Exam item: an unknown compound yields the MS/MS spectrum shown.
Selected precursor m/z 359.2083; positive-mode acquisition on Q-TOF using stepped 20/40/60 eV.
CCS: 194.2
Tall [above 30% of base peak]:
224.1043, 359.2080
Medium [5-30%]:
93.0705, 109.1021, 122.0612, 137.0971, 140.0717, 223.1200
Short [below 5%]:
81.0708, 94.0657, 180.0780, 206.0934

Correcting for [M+H]+, the parent compound comes out at 359.2083 - 1.0073 = 358.2010 Da.
With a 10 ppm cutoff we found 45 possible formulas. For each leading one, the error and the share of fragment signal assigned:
C12H26N10OS -0.4 ppm, 100%
C19H26N4O3 +1.5 ppm, 100%
C16H27FN4O4 -1.7 ppm, 100%
Fragment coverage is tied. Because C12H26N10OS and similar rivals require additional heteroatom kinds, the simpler C19H26N4O3 is chosen (+1.5 ppm; RDBE 9).
Interpreting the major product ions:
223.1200 C10H15N4O2+, loss of C9H12O
137.0971 C9H13O+, loss of C10H14N4O2
122.0612 C7H8NO+, loss of C12H19N3O2
109.1021 C8H13+, loss of C11H14N4O3
93.0705 C7H9+, loss of C12H18N4O3
Cleaved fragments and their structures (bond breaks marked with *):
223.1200 *N1CC(N2CC(c3nc(C)no3)CC2=O)C1
137.0971 *C(=O)C=C1CCC(C)CC1
109.1021 *C=C1CCC(C)CC1
93.0705 *C=C1CCC(*)CC1
Name: 4-(3-methyl-1,2,4-oxadiazol-5-yl)-1-{1-[2-(4-methylcyclohexylidene)acetyl]azetidin-3-yl}pyrrolidin-2-one; Formula: C19H26N4O3; SMILES: Cc1noc(C2CC(=O)N(C3CN(C(=O)C=C4CCC(C)CC4)C3)C2)n1
